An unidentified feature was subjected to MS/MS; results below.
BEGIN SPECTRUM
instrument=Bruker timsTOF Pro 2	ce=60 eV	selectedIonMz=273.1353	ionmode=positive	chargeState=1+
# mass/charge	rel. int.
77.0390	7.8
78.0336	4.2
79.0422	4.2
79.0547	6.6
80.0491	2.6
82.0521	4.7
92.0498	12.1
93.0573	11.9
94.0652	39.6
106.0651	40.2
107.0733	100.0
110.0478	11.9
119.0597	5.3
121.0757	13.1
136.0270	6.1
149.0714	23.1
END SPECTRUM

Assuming [M+H]+, what neutral mass results? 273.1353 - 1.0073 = 272.1280 Da.
There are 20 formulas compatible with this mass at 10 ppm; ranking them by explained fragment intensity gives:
C11H17FN4O3 -1.6 ppm, 97%
C14H16N4O2 +2.6 ppm, 97%
C12H21N2O3P -3.5 ppm, 97%
C11H20N4O2S -9.8 ppm, 97%
C9H17ClN8 +5.7 ppm, 94%
Tied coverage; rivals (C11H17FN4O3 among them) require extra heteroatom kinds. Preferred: C14H16N4O2, +2.6 ppm, RDBE 9.
Fragments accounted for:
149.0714 C8H9N2O+, loss of C6H8N2O
121.0757 C7H9N2+, loss of C7H8N2O2
107.0733 C7H9N+, loss of C7H8N3O2
106.0651 C7H8N+, loss of C7H9N3O2
94.0652 C6H8N+, loss of C8H9N3O2
Suggested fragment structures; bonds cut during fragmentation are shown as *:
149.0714 *C(=O)NCc1ccncc1C
121.0757 *NCc1ccncc1C
107.0733 *Cc1ccncc1C
106.0651 *Cc1ccncc1C
It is 3-(2-methoxypyridin-3-yl)-1-[(3-methylpyridin-4-yl)methyl]urea, C14H16N4O2; SMILES string COc1ncccc1NC(=O)NCc1ccncc1C.
